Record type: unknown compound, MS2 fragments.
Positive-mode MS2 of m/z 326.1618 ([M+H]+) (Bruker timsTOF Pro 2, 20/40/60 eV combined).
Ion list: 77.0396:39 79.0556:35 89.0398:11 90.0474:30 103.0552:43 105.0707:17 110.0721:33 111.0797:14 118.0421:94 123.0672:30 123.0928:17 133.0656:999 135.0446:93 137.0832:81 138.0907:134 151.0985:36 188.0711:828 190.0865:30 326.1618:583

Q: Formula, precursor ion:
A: C17H20N5O2+
Q: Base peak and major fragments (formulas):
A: 188.0711 C11H10NO2+; 137.0832 C6H9N4+; 77.0396 C6H5+
Q: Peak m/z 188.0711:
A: C11H10NO2+
Q: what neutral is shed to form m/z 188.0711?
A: C6H10N4
Q: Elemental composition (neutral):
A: C17H19N5O2
Q: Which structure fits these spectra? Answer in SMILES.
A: COc1ccc(-c2cnc(CN3CCn4c(C)nnc4C3)o2)cc1
